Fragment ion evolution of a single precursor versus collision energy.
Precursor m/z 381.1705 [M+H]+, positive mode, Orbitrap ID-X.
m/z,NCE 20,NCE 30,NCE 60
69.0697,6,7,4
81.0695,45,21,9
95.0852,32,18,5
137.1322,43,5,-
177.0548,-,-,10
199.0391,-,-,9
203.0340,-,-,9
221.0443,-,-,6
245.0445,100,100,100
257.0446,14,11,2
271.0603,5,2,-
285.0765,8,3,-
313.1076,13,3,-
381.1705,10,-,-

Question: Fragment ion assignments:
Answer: 313.1076 C18H17O5+, 257.0446 C14H9O5+, 245.0445 C13H9O5+, 137.1322 C10H17+, 81.0695 C6H9+
Question: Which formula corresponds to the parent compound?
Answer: C23H24O5
Question: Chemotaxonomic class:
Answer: Benzopyrans / 1-benzopyrans
Question: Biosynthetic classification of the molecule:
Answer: Shikimates and Phenylpropanoids / Xanthones / Plant xanthones
Question: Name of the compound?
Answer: 7-[(2E)-3,7-dimethylocta-2,6-dienoxy]-1,3-dihydroxyxanthen-9-one
Question: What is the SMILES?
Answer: c1(O)cc(O)c2c(=O)c3cc(OCC=C(C)CCC=C(C)C)ccc3oc2c1
